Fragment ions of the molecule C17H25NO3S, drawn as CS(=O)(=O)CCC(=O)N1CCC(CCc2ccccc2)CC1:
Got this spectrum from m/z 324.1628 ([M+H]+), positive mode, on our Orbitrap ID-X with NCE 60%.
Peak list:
55.018 / 84 = C3H3O+, 56.049 / 15 = C3H6N+, 73.028 / 21, 91.054 / 53 = C7H7+, 117.070 / 20 = C9H9+, 131.085 / 13 = C10H11+, 190.159 / 100 = C13H20N+, 244.170 / 17 = C16H22NO+
